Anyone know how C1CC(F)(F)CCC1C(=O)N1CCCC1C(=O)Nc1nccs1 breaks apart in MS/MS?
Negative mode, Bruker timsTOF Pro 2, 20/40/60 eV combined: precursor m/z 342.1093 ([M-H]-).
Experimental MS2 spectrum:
m/z: 342.109 284.121 196.056 162.067 138.067 99.002
Abundance: 100 3 78 3 21 5
ion: [C15H18F2N3O2S-] - [C8H10N3OS-] - - [C3H3N2S-]
